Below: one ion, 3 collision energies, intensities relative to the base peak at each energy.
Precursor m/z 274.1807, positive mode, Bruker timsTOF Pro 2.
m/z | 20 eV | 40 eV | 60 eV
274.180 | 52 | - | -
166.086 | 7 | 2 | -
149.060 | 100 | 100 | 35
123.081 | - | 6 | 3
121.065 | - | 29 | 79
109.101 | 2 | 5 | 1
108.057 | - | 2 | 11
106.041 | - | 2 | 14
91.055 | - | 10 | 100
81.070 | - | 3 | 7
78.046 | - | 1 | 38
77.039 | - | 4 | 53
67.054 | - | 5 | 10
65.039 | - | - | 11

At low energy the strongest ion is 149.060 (C9H9O2+), but at high energy 91.055 (C7H7+) outgrows it.
Adduct: [M+H-H2O]+
Fragments: 149.060 C9H9O2+, 121.065 C8H9O+, 108.057 C7H8O+, 106.041 C7H6O+, 91.055 C7H7+, 78.046 C6H6+, 77.039 C6H5+, 67.054 C5H7+
Formula: C17H25NO3
Name: N-[(1-hydroxycycloheptyl)methyl]-4-methoxy-2-methylbenzamide
Smiles: COc1ccc(C(=O)NCC2(O)CCCCCC2)c(C)c1
